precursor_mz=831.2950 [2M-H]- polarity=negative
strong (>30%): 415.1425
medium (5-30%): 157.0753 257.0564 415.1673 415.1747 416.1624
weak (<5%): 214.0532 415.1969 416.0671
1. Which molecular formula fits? C20H24N4O4S
2. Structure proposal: Cc1oc(C(=O)NC(C)(C)c2nc3ccccc3[nH]2)cc1S(=O)(=O)N1CCCC1
3. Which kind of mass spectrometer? Bruker timsTOF Pro 2
4. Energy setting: stepped 20/40/60 eV
5. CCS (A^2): 278.5
